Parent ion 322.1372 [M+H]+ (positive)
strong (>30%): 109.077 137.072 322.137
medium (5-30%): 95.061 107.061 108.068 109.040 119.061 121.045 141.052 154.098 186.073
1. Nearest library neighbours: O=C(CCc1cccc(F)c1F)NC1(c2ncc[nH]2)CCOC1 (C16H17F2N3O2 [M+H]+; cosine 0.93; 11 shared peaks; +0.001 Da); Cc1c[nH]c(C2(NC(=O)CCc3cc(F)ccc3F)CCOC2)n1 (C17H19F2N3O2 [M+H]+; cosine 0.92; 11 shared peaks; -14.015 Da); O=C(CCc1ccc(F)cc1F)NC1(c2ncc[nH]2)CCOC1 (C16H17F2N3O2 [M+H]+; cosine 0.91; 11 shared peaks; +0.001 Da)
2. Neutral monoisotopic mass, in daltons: 321.1289
3. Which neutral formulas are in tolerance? C17H21FNO2P (+1.6 ppm), C15H22ClF2NO2 (-2.5 ppm), C16H17F2N3O2 (+3.2 ppm); 40 CHNOPSFCl formulas within 10 ppm
4. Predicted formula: C16H17F2N3O2
5. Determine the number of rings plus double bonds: 9
6. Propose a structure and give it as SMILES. O=C(CCc1cc(F)ccc1F)NC1(c2ncc[nH]2)CCOC1
7. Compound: 3-(2,5-difluorophenyl)-N-[3-(1H-imidazol-2-yl)oxolan-3-yl]propanamide
8. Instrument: Bruker timsTOF Pro 2
9. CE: stepped 20/40/60 eV
10. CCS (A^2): 166.3
